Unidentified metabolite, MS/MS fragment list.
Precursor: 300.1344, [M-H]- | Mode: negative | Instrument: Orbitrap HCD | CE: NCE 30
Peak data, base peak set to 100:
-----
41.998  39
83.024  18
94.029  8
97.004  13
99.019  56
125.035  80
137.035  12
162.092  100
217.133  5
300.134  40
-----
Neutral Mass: 301.1426
Precursor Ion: C16H18N3O3-
Fragments: 162.092 C10H12NO-; 137.035 C6H5N2O2-; 125.035 C5H5N2O2-; 99.019 C3H3N2O2-; 97.004 C3HN2O2-; 94.029 C5H4NO-; 83.024 C3H3N2O-; 41.998 CNO-
Diagnostic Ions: 41.998 = cyanate
Formula: C16H19N3O3
Rdbe: 9
Groups: amide, imide, urea, benzene ring
Smiles: CCCc1ccc(C(=O)N2CC(N3C(=O)CNC3=O)C2)cc1
Name: 3-[1-(4-propylbenzoyl)azetidin-3-yl]imidazolidine-2,4-dione
